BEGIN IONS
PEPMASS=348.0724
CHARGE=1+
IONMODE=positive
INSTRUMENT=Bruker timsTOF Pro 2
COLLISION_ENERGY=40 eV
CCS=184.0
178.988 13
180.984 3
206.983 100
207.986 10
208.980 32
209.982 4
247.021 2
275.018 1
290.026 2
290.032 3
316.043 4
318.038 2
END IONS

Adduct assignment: [M+H]+
Formula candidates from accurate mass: C15H17ClF2NO2P (-0.7 ppm), C14H13ClF3N3O2 (+0.8 ppm), C17H9N5O4 (-1.0 ppm); 96 CHNOPSFCl formulas within 10 ppm
Neutral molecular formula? C14H13ClF3N3O2
Give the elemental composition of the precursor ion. C14H14ClF3N3O2+
Formula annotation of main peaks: 316.043 C13H10ClF3N3O+; 206.983 C8H3ClF3O+; 178.988 C7H3ClF3+
What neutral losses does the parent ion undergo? CH4O (methanol) to 316.043
Moieties: amide; methoxy; benzene ring; pyrazole; trifluoromethyl; aryl chloride
Structural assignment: COCCn1cc(NC(=O)c2cc(Cl)cc(C(F)(F)F)c2)cn1
